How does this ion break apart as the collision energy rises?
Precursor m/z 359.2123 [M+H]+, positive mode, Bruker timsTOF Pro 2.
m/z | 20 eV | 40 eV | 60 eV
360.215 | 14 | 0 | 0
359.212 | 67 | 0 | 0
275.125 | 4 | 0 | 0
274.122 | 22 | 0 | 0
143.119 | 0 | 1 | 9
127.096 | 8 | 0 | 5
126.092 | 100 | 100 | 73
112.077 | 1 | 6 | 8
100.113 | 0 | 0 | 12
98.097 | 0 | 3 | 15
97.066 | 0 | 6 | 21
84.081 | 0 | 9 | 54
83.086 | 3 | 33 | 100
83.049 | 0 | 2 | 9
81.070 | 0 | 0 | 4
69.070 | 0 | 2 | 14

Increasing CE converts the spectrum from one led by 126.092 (C7H12NO+) to one led by 83.086 (C6H11+).
Fragment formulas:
274.122 C11H20N3O3S+; 126.092 C7H12NO+; 100.113 C6H14N+; 98.097 C6H12N+; 97.066 C6H9O+; 84.081 C5H10N+; 83.086 C6H11+; 69.070 C5H9+
So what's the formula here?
C16H30N4O3S
Structure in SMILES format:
CC1CCN(C(=O)N2CCN(S(=O)(=O)N3CCCCC3)CC2)CC1
Identified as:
1-(4-methylpiperidine-1-carbonyl)-4-(piperidine-1-sulfonyl)piperazine
